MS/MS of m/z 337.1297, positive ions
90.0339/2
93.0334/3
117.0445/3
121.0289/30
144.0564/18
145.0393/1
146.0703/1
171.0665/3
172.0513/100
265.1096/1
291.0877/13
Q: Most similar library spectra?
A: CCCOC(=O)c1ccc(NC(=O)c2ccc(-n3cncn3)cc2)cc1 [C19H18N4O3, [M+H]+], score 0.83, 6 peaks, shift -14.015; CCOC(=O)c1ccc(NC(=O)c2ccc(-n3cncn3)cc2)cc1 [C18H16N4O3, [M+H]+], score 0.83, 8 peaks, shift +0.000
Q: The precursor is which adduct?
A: [M+H]+
Q: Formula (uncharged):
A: C18H16N4O3
Q: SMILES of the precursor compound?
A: CCOC(=O)c1ccc(NC(=O)c2cccc(-n3cncn3)c2)cc1
Q: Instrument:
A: Bruker timsTOF Pro 2
Q: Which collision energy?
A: 40 eV
Q: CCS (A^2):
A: 182.9
